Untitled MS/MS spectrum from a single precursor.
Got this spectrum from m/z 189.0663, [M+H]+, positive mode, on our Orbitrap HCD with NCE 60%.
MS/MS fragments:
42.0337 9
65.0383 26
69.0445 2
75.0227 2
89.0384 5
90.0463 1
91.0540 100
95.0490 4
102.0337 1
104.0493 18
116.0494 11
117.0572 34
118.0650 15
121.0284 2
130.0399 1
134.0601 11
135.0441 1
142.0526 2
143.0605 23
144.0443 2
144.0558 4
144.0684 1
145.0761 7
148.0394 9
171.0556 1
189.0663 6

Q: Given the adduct [M+H]+, what is the neutral mass? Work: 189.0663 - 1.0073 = 188.0590 Da.
My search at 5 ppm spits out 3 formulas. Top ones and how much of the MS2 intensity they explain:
C10H8N2O2 +2.4 ppm, 98%
C5H11F3N2S -2.6 ppm, 3%
C7H9FN2O3 -3.7 ppm, 49%
In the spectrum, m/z 143.0605 is attributed to C9H7N2+ from C10H8N2O2, which C7H9FN2O3 cannot reproduce.
Consensus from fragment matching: C10H8N2O2 (+2.4 ppm error, RDBE 8).
Peak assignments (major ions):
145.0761 C9H9N2+, loss of carbon dioxide (CO2)
143.0605 C9H7N2+, loss of formic acid (or H2O + CO) (CH2O2)
95.0490 C6H7O+, loss of C4H2N2O
89.0384 C7H5+, loss of C3H4N2O2
Fragment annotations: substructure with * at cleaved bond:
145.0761 *c1cccc(-n2ccnc2)c1
143.0605 *c1cccc(-n2ccnc2)c1
The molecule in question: 3-(1H-imidazol-1-yl)benzoic acid (C10H8N2O2), SMILES O=C(O)c1cccc(-n2ccnc2)c1.
